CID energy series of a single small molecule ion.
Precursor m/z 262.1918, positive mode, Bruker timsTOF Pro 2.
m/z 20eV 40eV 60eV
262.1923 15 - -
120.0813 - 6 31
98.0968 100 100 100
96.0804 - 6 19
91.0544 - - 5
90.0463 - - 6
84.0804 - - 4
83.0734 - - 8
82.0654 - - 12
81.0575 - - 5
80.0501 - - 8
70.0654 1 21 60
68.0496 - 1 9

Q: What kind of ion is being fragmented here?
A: [M+H]+
Q: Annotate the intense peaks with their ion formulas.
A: 120.0813 C8H10N+, 98.0968 C6H12N+, 96.0804 C6H10N+, 82.0654 C5H8N+, 70.0654 C4H8N+
Q: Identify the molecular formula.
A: C15H23N3O
Q: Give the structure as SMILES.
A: CNC(=O)c1ccc(CNCC2CCCN2C)cc1
